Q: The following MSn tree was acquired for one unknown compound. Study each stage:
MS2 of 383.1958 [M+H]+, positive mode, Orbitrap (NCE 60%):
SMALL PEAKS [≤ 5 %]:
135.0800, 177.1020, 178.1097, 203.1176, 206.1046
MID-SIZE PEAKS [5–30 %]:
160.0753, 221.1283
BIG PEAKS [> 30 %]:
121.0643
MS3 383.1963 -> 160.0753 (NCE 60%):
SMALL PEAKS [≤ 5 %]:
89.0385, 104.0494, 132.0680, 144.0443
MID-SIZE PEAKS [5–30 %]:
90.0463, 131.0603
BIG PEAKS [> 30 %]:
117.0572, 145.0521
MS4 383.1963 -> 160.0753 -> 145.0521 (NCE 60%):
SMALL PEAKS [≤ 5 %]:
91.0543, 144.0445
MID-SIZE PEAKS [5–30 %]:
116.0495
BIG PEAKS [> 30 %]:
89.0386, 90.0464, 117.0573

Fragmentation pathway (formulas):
C22H27N2O4+ -(C12H17NO3)-> C10H10NO+ -(CH3)-> C9H7NO+
Formula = C22H26N2O4
Smiles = COc1ccc(CCC(=O)Nc2ccc(OC)c(N3CCCCC3=O)c2)cc1
